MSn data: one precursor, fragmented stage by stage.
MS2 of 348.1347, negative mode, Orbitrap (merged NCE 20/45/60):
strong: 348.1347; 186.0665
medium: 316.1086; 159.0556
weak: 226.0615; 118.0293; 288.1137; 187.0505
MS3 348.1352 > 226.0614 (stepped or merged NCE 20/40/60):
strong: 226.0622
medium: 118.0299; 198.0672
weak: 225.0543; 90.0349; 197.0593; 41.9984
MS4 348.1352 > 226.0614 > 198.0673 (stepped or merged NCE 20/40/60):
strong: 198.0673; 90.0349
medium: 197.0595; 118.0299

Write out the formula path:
C20H18N3O3- -(C8H10O)-> C12H8N3O2- -(CO)-> C11H8N3O-
adduct	[M-H]-
formula	C20H19N3O3
smiles	COc1ccccc1CCC(=O)Nc1cnc(-c2cccc(O)c2)nc1
